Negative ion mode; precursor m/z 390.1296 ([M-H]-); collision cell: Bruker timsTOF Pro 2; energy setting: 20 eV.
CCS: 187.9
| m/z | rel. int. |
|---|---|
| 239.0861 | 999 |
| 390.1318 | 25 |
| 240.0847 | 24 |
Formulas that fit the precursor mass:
C19H22FN3O3S (+0.7 ppm), C19H22F5NS (-6.2 ppm), C13H22ClF4N5O2 (-7.5 ppm), C14H26ClF3N3O2P (-8.8 ppm), C18H21F4NO4 (-9.7 ppm); 125 CHNOPSFCl formulas within 10 ppm
Which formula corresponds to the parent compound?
C19H22FN3O3S
What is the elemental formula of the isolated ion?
C19H21FN3O3S-
What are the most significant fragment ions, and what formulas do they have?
239.0861 C11H15N2O2S-
What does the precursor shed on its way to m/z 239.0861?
C8H6FNO
Detected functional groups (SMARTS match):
sulfonamide; urea; benzene ring; aryl fluoride
SMILES:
O=C(NCc1cccc(F)c1)N1CCCN(S(=O)(=O)c2ccccc2)CC1
Chemical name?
4-(benzenesulfonyl)-N-[(3-fluorophenyl)methyl]-1,4-diazepane-1-carboxamide
